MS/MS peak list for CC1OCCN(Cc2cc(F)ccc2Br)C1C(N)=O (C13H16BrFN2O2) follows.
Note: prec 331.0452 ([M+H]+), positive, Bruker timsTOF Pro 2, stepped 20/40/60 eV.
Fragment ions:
# major (30-100%)
186.9566 [C7H5BrF+] 286.0241 [C12H14BrFNO+]
# moderate (5-30%)
107.0299 [C7H4F+] 108.0377 [C7H5F+] 331.0454 [C13H17BrFN2O2+]
CCS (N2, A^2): 159.3
